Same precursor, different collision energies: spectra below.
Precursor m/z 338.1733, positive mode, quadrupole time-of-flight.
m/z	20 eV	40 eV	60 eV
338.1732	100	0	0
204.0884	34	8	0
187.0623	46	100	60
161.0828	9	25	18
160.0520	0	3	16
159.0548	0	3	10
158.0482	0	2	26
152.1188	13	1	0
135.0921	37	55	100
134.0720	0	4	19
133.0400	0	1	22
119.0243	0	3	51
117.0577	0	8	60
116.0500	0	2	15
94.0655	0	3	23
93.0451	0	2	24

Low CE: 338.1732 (C17H20N7O+) most intense. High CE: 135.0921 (C8H11N2+) most intense.
- What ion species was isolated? [M+H]+
- Which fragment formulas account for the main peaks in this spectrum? 204.0884 C9H10N5O+, 187.0623 C9H7N4O+, 161.0828 C8H9N4+, 160.0520 C8H6N3O+, 152.1188 C8H14N3+, 135.0921 C8H11N2+, 134.0720 C7H8N3+, 133.0400 C7H5N2O+
- What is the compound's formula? C17H19N7O
- Proper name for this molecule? 3-(1-methyl-4,5,6,7-tetrahydro-1H-indazol-4-yl)-1-[6-(1H-pyrazol-1-yl)pyridin-3-yl]urea
- 2D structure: Cn1ncc2c1CCCC2NC(=O)Nc1ccc(-n2cccn2)nc1
